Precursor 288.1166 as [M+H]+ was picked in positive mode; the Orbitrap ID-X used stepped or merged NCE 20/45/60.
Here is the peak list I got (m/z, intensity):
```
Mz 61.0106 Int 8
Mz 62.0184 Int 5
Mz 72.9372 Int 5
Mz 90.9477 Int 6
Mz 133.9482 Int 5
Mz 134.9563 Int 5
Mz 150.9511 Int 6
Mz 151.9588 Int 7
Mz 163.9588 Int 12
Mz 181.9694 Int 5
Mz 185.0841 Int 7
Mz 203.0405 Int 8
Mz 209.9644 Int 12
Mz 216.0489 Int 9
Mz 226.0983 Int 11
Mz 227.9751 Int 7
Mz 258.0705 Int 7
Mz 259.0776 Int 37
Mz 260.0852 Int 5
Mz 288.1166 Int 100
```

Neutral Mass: 287.1092
Fragments: 259.0776 C13H13N3OS+; 258.0705 C13H12N3OS+; 216.0489 C12H10NOS+
Formula: C15H17N3OS
Smiles: CCNc1nc(-c2ccc3c(c2)CC(=O)N3C)c(C)s1
